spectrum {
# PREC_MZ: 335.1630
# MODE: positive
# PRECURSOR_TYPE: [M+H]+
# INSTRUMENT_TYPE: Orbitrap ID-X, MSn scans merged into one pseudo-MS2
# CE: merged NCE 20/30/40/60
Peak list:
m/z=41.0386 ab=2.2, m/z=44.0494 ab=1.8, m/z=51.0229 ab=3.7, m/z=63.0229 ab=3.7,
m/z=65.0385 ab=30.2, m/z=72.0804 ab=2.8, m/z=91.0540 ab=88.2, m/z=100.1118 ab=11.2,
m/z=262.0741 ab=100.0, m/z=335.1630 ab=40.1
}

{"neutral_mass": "334.1560", "candidate_formulas": "C17H23ClN4O (-0.9 ppm), C11H24F2N2O7 (+1.7 ppm), C10H20ClFN10 (+3.7 ppm); 22 CHNOPSFCl formulas within 5 ppm", "formula": "C17H23ClN4O", "fragments": "262.0741 C13H13ClN3O+, 100.1118 C6H14N+, 91.0540 C7H7+, 65.0385 C5H5+, 51.0229 C4H3+", "groups": "tertiary amine, benzene ring, aryl chloride", "smiles": "CCN(CC)CCn1ncc(NCc2ccccc2)c(Cl)c1=O"}
